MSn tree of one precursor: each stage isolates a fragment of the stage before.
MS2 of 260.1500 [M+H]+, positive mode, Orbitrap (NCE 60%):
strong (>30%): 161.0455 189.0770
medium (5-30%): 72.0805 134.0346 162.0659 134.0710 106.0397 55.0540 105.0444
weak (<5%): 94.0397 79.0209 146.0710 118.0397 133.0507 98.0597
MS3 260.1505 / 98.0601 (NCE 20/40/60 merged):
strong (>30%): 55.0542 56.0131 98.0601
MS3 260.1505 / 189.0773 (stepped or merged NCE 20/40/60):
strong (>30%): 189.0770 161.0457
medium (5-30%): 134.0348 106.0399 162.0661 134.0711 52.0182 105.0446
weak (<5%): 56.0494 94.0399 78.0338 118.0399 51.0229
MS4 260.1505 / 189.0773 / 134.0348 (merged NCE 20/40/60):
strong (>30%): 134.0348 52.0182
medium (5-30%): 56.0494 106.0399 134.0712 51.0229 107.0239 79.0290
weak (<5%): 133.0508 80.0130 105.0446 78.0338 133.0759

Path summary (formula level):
C13H18N5O+, minus C8H10N4 gives C5H8NO+
C13H18N5O+, minus C4H9N gives C9H9N4O+, minus C3H5N gives C6H4N3O+
1. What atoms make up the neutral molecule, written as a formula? C13H17N5O
2. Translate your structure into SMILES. c1(C(=O)N2CCCC2)cn[nH]c1-c1cnn(CC)c1
